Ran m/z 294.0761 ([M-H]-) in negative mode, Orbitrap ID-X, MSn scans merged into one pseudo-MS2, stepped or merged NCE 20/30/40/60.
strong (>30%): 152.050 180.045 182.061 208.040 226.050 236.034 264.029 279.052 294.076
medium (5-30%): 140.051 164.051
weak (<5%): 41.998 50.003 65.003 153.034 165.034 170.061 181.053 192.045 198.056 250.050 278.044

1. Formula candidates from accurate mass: C12H22ClNOS2 (+0.8 ppm), C9H18Cl2F3N3 (+1.3 ppm), C9H17N3O6S (-1.5 ppm), C8H12F3N7S (+2.3 ppm), C17H13NO4 (-3.7 ppm); 24 CHNOPSFCl formulas within 5 ppm
2. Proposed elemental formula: C17H13NO4
3. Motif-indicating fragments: 41.998 = cyanate
4. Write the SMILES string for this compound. COc1c(OC)c(O)c2c3c(cc4ccccc42)NC(=O)c13
5. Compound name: Piperolactam D
6. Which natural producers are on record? Piper kadsura, Piper caninum, Piper bantamense, Piper attenuatum, among others
